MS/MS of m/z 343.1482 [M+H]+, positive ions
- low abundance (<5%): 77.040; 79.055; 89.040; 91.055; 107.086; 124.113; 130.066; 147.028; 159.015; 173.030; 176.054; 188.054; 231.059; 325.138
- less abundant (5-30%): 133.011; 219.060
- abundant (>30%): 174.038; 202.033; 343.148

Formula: C19H22N2O2S
Fragments: 325.138 C19H21N2OS+, 219.060 C11H11N2OS+, 202.033 C11H8NOS+, 174.038 C10H8NS+, 89.040 C7H5+, 79.055 C6H7+
Name: 5-[4-(2-methyl-1,3-thiazol-4-yl)benzoyl]-5-azaspiro[3.5]nonan-8-ol
Smiles: c1(-c2ccc(C(=O)N3CCC(O)CC34CCC4)cc2)csc(C)n1
Instrument: Bruker timsTOF Pro 2
Collision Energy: stepped 20/40/60 eV
Ccs: 186.8
